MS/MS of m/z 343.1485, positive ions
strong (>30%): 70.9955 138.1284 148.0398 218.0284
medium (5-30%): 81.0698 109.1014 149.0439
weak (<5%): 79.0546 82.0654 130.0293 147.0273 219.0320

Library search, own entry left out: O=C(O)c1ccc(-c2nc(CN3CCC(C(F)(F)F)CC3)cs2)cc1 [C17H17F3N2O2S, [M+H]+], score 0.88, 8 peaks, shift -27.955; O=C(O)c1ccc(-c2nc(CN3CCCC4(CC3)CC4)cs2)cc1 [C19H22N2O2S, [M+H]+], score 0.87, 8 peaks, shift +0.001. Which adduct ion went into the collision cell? [M+H]+. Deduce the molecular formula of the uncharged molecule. C19H22N2O2S. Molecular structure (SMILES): CC1CC2CCC(C1)N2Cc1csc(-c2ccc(C(=O)O)cc2)n1. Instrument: Bruker timsTOF Pro 2. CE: 60 eV. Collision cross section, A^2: 186.6.
